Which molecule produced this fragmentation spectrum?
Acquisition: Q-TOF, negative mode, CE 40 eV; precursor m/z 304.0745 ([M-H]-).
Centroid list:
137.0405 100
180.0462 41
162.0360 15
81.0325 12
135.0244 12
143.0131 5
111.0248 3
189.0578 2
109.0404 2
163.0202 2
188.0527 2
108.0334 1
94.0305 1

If [M-H]- is correct, the neutral compound is 304.0745 + 1.0073 = 305.0818 Da.
Of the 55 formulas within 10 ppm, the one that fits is C14H12FN3O4 (+1.9 ppm, RDBE 10).
Working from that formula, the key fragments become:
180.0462 C9H7FNO2-, loss of C5H4N2O2
162.0360 C9H5FNO-, loss of C5H6N2O3
143.0131 C9H3O2-, loss of C5H8FN3O2
137.0405 C8H6FO-, loss of C6H5N3O3
Record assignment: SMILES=O=C(O)Cn1ccc(NC(=O)C2Cc3cc(F)ccc3O2)n1; formula=C14H12FN3O4
